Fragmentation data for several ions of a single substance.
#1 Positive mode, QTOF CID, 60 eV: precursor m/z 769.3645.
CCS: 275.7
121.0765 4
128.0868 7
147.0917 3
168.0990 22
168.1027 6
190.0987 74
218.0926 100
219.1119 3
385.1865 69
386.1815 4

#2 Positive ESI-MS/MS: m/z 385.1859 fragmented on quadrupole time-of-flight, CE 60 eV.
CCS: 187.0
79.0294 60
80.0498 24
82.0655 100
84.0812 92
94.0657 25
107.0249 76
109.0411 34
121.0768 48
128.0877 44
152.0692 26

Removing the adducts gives 384.1786 from 769.3645 as [2M+H]+; 384.1786 from 385.1859 as [M+H]+.
formula	C18H23F3N4O2
fragments	from the [M+H]+ precursor, 152.0692 C6H9F3N+, 128.0877 C7H11FN+, 84.0812 C5H10N+, 82.0655 C5H8N+, 79.0294 C4H3N2+
smiles	Cc1nc(C#N)c(N2CCC(C(=O)N3CCC(C(F)(F)F)C3(C)C)CC2)o1
